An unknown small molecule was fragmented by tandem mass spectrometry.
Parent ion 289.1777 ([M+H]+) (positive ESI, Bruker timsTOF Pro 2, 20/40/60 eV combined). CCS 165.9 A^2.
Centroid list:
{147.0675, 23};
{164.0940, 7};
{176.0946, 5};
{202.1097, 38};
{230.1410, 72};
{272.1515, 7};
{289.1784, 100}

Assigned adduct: [M+H]+. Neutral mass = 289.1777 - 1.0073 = 288.1704 Da.
The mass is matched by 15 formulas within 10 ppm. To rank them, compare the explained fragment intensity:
C14H20N6O +2.0 ppm, 100%
C11H21FN6O2 -2.0 ppm, 100%
C12H25N4O2P -3.8 ppm, 100%
C13H25ClN4O -4.4 ppm, 100%
Rather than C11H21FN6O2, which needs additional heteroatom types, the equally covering C14H20N6O is selected (+2.0 ppm, RDBE 8).
Product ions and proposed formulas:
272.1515 C14H18N5O+, loss of ammonia (H3N)
230.1410 C12H16N5+, loss of C2H5NO
202.1097 C10H12N5+, loss of C4H9NO
164.0940 C7H10N5+, loss of C7H11NO
147.0675 C7H7N4+, loss of C7H14N2O
In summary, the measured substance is Cc1nc(N2CCCCC2CC(N)=O)c2cnn(C)c2n1, of composition C14H20N6O.
